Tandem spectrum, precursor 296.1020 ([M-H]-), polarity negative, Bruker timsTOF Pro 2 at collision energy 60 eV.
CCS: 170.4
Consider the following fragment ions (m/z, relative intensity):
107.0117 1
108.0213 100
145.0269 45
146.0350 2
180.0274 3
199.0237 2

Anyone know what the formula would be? C14H14F3N3O. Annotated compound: N-[1-(propan-2-yl)-1H-pyrazol-4-yl]-3-(trifluoromethyl)benzamide. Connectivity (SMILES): c1ccc(C(=O)Nc2cnn(C(C)C)c2)cc1C(F)(F)F.
